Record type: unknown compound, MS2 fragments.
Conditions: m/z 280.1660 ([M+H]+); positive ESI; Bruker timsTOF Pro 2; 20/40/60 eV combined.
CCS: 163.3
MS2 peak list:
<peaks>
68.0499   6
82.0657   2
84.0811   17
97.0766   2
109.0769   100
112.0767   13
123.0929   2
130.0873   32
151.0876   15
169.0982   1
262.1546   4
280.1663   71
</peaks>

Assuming [M+H]+, what neutral mass results? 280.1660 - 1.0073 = 279.1587 Da.
Accurate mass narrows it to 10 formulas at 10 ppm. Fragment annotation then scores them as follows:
C14H21N3O3 +1.5 ppm, 98%
C12H23F2N3S +2.3 ppm, 66%
C8H22N7O2P +5.2 ppm, 90%
C12H18FN7 -7.3 ppm, 66%
Formula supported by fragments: C14H21N3O3, +1.5 ppm, RDBE 6.
Which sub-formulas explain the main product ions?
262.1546 C14H20N3O2+, loss of water (H2O)
151.0876 C8H11N2O+, loss of C6H11NO2
130.0873 C6H12NO2+, loss of C8H10N2O
112.0767 C6H10NO+, loss of C8H12N2O2
109.0769 C6H9N2+, loss of C8H13NO3
84.0811 C5H10N+, loss of C9H12N2O3; tetrahydropyridinium (piperidine type)
68.0499 C4H6N+, loss of C10H16N2O3
Record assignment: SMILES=Cc1nn(C)cc1CCC(=O)N1CCCC(C(=O)O)C1; formula=C14H21N3O3
Note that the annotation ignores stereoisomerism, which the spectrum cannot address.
